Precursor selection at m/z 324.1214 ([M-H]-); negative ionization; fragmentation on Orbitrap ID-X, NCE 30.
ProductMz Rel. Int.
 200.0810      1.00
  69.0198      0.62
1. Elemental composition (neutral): C15H15N7O2
2. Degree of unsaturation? 12
3. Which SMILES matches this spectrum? Cn1ccnc1C(=O)c1ccc(NC(=O)CCn2cnnn2)cc1
